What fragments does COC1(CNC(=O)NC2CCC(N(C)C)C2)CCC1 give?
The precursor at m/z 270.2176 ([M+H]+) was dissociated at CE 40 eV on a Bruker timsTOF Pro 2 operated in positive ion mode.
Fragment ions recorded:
• {84.081, 9}
• {112.113, 39}
• {129.139, 8}
• {155.118, 100}
Collision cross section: 166.2
